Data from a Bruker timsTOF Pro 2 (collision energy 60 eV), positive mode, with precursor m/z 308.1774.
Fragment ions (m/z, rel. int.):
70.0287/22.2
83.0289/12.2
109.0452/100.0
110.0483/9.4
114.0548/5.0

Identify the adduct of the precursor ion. [M+H]+
What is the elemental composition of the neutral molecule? C16H22FN3O2
Annotated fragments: 114.0548 C5H8NO2+, 109.0452 C7H6F+, 70.0287 C3H4NO+
Which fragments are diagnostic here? 109.0452 = fluorobenzyl
Functional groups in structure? tertiary amine; urea; benzene ring; piperazine; morpholine; aryl fluoride
2D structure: O=C(N1CCOCC1)N1CCN(Cc2ccccc2F)CC1
